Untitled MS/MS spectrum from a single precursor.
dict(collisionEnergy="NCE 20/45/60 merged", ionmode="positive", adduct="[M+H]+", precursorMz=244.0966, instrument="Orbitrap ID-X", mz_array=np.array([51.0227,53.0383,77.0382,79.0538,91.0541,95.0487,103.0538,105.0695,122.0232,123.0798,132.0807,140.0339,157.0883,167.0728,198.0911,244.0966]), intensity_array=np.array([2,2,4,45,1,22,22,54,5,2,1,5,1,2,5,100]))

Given [M+H]+, one obtains M = 244.0966 - 1.0073 = 243.0893 Da.
Note: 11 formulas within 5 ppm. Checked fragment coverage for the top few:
C14H13NO3 -0.9 ppm, 100%
C9H14ClN5O +2.6 ppm, 90%
C8H14N5O2P +3.3 ppm, 94%
Note: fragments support C14H13NO3 best. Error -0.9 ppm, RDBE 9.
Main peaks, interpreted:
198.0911 C13H12NO+, loss of formic acid (or H2O + CO) (CH2O2)
140.0339 C6H6NO3+, loss of C8H8
122.0232 C6H4NO2+, loss of C8H10O
105.0695 C8H9+, loss of C6H5NO3
103.0538 C8H7+, loss of C6H7NO3
Structural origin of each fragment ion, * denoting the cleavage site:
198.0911 *c1ccc(=O)n(-c2ccc(C)c(C)c2)c1
140.0339 *n1cc(C(=O)O)ccc1=O
122.0232 *C(=O)c1ccc(=O)n(*)c1
105.0695 *c1ccc(C)c(C)c1
Identity: 1-(3,4-dimethylphenyl)-6-oxo-1,6-dihydropyridine-3-carboxylic acid, C14H13NO3, structure c1(=O)ccc(C(=O)O)cn1-c1ccc(C)c(C)c1.
